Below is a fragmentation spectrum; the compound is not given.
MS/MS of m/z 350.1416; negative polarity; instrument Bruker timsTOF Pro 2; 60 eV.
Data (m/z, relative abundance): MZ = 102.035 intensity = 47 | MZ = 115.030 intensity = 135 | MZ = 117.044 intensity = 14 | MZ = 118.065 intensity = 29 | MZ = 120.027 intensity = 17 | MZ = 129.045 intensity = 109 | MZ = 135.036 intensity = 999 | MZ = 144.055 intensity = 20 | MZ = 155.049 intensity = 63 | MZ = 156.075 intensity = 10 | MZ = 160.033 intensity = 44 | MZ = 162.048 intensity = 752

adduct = [M-H]-
fragments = 162.048 C8H5FN3-; 160.033 C8H3FN3-; 129.045 C8H5N2-; 115.030 C7H3N2-
formula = C19H18FN5O
smiles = CN1C(=O)CC(CNc2ncnc3cccc(F)c23)C1c1cccnc1
